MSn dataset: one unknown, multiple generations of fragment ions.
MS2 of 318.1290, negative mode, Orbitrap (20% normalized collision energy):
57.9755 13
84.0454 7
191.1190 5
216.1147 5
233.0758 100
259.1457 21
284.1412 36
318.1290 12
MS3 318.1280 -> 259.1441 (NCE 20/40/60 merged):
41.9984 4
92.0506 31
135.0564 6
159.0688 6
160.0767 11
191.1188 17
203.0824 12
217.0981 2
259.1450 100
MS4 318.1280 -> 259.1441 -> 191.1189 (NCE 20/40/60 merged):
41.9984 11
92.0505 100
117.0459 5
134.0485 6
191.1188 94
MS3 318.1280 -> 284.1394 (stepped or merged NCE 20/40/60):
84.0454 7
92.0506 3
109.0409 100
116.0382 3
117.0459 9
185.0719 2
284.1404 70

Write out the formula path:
C16H20N3O2S- -(CHNS)-> C15H19N2O2- -(C4H4O)-> C11H15N2O-
C16H20N3O2S- -(H2S)-> C16H18N3O2-
Question: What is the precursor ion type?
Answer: [M-H]-
Question: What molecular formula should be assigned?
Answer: C16H21N3O2S
Question: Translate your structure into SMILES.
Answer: CC(C)(C)NC(=O)c1ccc(NC(=S)NC(=O)C2CC2)cc1
